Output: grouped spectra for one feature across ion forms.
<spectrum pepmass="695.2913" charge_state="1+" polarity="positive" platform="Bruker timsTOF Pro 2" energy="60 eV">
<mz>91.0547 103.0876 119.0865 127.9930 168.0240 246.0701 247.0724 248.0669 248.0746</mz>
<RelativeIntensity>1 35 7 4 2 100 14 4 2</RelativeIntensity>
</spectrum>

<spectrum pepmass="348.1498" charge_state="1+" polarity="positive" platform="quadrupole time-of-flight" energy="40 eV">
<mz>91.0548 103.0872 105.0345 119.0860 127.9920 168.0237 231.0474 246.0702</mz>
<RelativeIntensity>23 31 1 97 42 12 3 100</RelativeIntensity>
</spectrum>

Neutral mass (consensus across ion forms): 347.1420 from 695.2913 as [2M+H]+, 347.1425 from 348.1498 as [M+H]+
1. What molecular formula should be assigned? C16H21N5O2S
2. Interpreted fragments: from the [M+H]+ precursor, 246.0702 C12H12N3OS+, 168.0237 C6H6N3OS+, 127.9920 C3H2N3OS+, 119.0860 C9H11+, 103.0872 C4H11N2O+
3. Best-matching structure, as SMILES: CCNC(=O)CNC(=O)Nc1nnc(C(C)(C)c2ccccc2)s1
4. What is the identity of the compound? N-ethyl-2-({[5-(2-phenylpropan-2-yl)-1,3,4-thiadiazol-2-yl]carbamoyl}amino)acetamide
